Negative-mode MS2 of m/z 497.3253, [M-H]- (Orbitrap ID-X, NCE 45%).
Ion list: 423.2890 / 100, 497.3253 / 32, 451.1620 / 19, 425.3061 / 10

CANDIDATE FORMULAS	C26H46F4O4 (-1.3 ppm), C24H49ClF2N4S (-1.8 ppm), C32H44F2O2 (+3.3 ppm), C31H46O5 (-3.9 ppm); 46 CHNOPSFCl formulas within 5 ppm
FORMULA	C31H46O5
PRECURSOR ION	C31H45O5-
FRAGMENTS	425.3061 C28H41O3-; 423.2890 C28H39O3-
CLASS	Triterpenoids
NP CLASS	Terpenoids; Triterpenoids; Lanostane, Tirucallane and Euphane triterpenoids
SMILES	C=C(CCC(C(=O)O)C1C(O)CC2(C)C3=CCC(C(=C)C)C(C)(CCC(=O)O)C3=CCC12C)C(C)C
NAME	Poricoic acid A
REPORTED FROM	Wolfiporia extensa
